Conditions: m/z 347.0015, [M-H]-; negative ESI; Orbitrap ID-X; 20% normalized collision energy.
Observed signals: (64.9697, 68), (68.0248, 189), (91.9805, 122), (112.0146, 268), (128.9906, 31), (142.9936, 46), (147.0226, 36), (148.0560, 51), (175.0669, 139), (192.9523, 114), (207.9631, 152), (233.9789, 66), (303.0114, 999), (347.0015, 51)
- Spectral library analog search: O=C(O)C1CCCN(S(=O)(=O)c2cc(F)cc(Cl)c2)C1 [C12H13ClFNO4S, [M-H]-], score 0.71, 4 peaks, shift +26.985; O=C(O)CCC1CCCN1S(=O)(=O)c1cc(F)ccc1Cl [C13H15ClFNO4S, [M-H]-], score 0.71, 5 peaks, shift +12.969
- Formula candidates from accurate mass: C15H4F4N4S (-1.4 ppm), C11H10ClFN4O4S (-2.2 ppm), C12H11ClFN2O5P (+2.8 ppm), C9H9ClF4N4O2S (+4.9 ppm); 72 CHNOPSFCl formulas within 5 ppm
- Deduce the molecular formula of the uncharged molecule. C11H10ClFN4O4S
- Assign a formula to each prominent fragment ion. 303.0114 C10H9ClFN4O2S-, 128.9906 C6H3ClF-, 112.0146 C3H2N3O2-, 91.9805 CH2NO2S-, 68.0248 C2H2N3-, 64.9697 HO2S-
- Proposed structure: O=C(O)c1cn(CCNS(=O)(=O)c2ccc(F)c(Cl)c2)nn1
